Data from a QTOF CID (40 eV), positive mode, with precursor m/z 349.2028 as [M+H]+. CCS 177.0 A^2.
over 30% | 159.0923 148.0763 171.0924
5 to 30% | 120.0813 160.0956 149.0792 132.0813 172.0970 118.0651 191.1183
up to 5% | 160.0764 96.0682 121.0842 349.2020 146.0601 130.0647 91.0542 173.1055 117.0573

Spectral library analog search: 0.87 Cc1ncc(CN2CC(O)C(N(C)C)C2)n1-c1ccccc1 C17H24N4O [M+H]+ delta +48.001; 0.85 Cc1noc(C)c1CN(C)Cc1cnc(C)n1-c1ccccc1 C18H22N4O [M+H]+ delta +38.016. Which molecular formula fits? C21H24N4O. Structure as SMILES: CNC(=O)c1ccc(CN(C)Cc2cnc(C)n2-c2ccccc2)cc1.
